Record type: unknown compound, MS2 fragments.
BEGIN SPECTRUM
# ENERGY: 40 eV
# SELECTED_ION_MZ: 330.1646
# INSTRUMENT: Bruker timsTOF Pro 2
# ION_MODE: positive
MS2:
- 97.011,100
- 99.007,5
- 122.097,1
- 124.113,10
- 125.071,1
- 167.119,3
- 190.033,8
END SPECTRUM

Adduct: [M+H]+
Neutral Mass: 329.1562
Precursor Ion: C18H24N3OS+
Fragments: 190.033 C10H8NOS+; 167.119 C9H15N2O+; 124.113 C8H14N+; 97.011 C5H5S+
Formula: C18H23N3OS
Rdbe: 9
Groups: amide; tertiary amine; pyrrolidine; thiophene
Smiles: CC1CN(C2CC2)CC1NC(=O)c1cccn1Cc1cccs1
Name: N-(1-cyclopropyl-4-methylpyrrolidin-3-yl)-1-[(thiophen-2-yl)methyl]-1H-pyrrole-2-carboxamide
